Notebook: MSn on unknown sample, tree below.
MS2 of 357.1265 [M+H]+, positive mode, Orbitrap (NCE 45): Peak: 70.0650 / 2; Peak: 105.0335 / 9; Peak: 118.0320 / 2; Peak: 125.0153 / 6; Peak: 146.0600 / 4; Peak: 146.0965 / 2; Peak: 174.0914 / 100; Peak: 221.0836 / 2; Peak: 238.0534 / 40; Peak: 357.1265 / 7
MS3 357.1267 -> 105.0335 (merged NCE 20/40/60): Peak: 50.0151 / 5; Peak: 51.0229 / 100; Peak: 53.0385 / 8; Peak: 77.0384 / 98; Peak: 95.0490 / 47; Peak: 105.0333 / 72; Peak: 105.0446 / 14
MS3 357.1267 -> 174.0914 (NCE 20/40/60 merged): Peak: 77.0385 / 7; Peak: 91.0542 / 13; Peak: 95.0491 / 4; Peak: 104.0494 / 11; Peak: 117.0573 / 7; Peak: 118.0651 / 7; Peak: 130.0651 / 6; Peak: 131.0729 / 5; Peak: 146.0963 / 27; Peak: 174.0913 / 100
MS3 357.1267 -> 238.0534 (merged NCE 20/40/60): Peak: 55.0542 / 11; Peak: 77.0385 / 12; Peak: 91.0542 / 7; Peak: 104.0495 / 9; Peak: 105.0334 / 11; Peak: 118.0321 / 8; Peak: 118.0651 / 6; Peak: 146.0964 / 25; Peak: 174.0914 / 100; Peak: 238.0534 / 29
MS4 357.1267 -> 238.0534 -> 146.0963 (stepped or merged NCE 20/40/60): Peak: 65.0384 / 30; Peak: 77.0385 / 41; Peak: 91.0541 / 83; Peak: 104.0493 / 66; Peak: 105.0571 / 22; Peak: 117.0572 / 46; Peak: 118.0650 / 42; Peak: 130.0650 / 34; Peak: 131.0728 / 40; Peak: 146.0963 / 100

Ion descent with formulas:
C19H21N2O3S+ -(C12H16N2O2S)-> C7H5O+
C19H21N2O3S+ -(C8H9N)-> C11H12NO3S+
Q: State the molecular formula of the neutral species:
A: C19H20N2O3S
Q: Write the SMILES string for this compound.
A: O=C(c1ccc(S(=O)(=O)N2CCCC2)cc1)N1CCc2ccccc21
